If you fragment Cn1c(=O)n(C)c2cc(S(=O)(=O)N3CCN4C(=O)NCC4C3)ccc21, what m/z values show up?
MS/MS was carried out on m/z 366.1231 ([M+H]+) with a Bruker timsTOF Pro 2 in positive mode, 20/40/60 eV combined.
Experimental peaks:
366.124  27 [C15H20N5O4S+],
227.032  3,
225.034  38 [C9H9N2O3S+],
177.067  31,
161.072  100 [C9H9N2O+],
149.072  11 [C8H9N2O+],
140.083  15 [C6H10N3O+],
133.077  15 [C8H9N2+],
118.054  11 [C7H6N2+],
111.056  4 [C5H7N2O+],
106.066  3,
92.050  12 [C6H6N+]
Collision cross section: 185.6
